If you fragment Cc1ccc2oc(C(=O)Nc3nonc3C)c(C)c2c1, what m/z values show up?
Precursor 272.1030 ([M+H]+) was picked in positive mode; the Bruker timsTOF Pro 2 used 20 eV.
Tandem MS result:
- (272.103 19.1) = C14H14N3O3+
- (254.092 2.8) = C14H12N3O2+
- (242.106 7.3)
- (215.082 6.4)
- (173.060 100.0) = C11H9O2+
- (172.077 2.0) = C11H10NO+
- (147.081 27.2) = C10H11O+
- (126.030 6.2) = C4H4N3O2+
- (119.086 6.4) = C9H11+
Ion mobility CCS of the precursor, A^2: 159.5
